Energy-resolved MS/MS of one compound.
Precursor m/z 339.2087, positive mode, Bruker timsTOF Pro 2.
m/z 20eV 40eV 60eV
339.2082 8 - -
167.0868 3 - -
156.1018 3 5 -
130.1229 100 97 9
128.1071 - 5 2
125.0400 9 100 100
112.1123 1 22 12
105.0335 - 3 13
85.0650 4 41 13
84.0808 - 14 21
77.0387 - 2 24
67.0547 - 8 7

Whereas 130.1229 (C7H16NO+) is the most intense fragment under gentle conditions, 125.0400 (C7H6FO+) prevails under harsh ones.
Question: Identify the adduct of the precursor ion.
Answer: [M+H]+
Question: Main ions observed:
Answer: 130.1229 C7H16NO+; 125.0400 C7H6FO+; 112.1123 C7H14N+; 105.0335 C7H5O+; 85.0650 C5H9O+; 84.0808 C5H10N+; 77.0387 C6H5+
Question: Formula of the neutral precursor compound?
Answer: C18H27FN2O3
Question: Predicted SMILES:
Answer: CCN(CC1CCCO1)C(=O)NCc1ccc(OC(C)C)c(F)c1
Question: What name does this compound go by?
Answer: 3-ethyl-1-{[3-fluoro-4-(propan-2-yloxy)phenyl]methyl}-3-[(oxolan-2-yl)methyl]urea
